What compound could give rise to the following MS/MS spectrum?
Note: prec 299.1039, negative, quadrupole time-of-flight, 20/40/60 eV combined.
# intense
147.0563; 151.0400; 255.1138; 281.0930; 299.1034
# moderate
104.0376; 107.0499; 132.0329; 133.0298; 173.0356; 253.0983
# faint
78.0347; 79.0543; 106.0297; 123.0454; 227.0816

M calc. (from [M-H]-): 299.1039 + 1.0073 = 300.1112 Da
Q: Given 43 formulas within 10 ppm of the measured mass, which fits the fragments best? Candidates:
C8H18ClFN6O3 -0.4 ppm, 61%
C16H16N2O4 +0.6 ppm, 99%
C9H16N8O2S -1.7 ppm, 86%
C11H17ClN6O2 +3.4 ppm, 64%
Assigned: C16H16N2O4; ppm error +0.6; rings + double bonds 10.
Annotated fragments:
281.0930 C16H13N2O3-, loss of water (H2O)
255.1138 C15H15N2O2-, loss of carbon dioxide (CO2)
151.0400 C8H7O3-, loss of C8H8N2O
147.0563 C8H7N2O-, loss of C8H8O3
104.0376 C6H4N2-, loss of C10H11O4
Explained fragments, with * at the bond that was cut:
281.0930 *C(=O)C1CC=CCC1C(=O)Nc1ccc2oc(C)nc2c1
255.1138 *C1CC=CCC1C(=O)Nc1ccc2oc(C)nc2c1
151.0400 *C(=O)C1CC=CCC1C(=O)O
147.0563 *Nc1ccc2oc(C)nc2c1
So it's Cc1nc2cc(NC(=O)C3CC=CCC3C(=O)O)ccc2o1, which fits C16H16N2O4.
